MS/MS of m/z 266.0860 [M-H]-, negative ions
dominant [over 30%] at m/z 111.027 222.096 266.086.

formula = C13H17NO3S
precursor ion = C13H16NO3S-
fragments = 222.096 C12H16NOS-, 111.027 C6H7S-
smiles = CCc1ccsc1C(=O)N1CCC(C)(C(=O)O)C1
instrument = Bruker timsTOF Pro 2
collision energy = 20 eV
ccs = 229.9
